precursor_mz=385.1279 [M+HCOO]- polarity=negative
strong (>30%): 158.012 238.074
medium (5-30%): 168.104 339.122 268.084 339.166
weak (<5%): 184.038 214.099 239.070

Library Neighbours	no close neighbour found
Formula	C15H21ClN4O3
Precursor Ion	C16H22ClN4O5-
Fragments	339.122 C15H20ClN4O3-, 268.084 C12H15ClN3O2-, 238.074 C11H13ClN3O-, 168.104 C9H14NO2-, 158.012 C5H5ClN3O-
Name	2-(5-chloro-2-methoxypyrimidin-4-yl)-N-ethyl-octahydropyrano[3,4-c]pyrrole-7a-carboxamide
Smiles	C12(C(=O)NCC)CCOCC1CN(c1nc(OC)ncc1Cl)C2
Instrument	Bruker timsTOF Pro 2
Collision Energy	40 eV
Ccs	187.3
